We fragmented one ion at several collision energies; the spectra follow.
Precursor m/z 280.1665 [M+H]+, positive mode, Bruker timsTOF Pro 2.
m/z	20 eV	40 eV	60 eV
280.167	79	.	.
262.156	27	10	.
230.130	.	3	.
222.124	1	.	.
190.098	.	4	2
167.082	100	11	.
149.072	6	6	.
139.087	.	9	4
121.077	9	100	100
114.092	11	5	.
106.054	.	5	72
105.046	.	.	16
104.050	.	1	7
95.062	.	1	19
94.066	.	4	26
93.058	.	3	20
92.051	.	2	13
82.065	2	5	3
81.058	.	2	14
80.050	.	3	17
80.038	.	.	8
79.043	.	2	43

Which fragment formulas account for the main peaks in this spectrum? 262.156 C14H20N3O2+; 121.077 C7H9N2+; 114.092 C6H12NO+; 106.054 C6H6N2+; 105.046 C6H5N2+; 94.066 C6H8N+; 93.058 C6H7N+; 92.051 C6H6N+. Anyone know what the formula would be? C14H21N3O3. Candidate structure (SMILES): COC1CC(CO)N(C(=O)c2cc(N(C)C)ccn2)C1.
